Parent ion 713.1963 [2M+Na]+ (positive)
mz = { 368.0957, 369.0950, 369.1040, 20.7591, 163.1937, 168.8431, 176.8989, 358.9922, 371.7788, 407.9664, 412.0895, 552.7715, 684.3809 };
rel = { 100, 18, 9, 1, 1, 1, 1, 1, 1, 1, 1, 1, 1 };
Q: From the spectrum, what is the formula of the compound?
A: C13H14F3N5O3
Q: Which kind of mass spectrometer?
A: Bruker timsTOF Pro 2
Q: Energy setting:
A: 20 eV
Q: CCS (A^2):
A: 249.5
